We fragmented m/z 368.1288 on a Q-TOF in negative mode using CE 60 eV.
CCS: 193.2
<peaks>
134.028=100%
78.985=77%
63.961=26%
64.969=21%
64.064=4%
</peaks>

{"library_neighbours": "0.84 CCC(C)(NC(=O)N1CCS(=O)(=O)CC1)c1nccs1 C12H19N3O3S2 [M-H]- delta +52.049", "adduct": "[M+HCOO]-", "candidate_formulas": "C15H21N3O3S (+0.7 ppm), C12H19F2N3O5 (+4.1 ppm), C14H24Cl2FN3 (-7.8 ppm), C12H23Cl2N5O (+8.1 ppm), C12H25N3O3S2 (-9.7 ppm); 42 CHNOPSFCl formulas within 10 ppm", "formula": "C15H21N3O3S", "fragments": "134.028 C4H8NO2S-; 78.985 CH3O2S-; 63.961 O2S-", "smiles": "O=C(NCCS(=O)(=O)N1CCCC1)C1CC1c1cccnc1"}
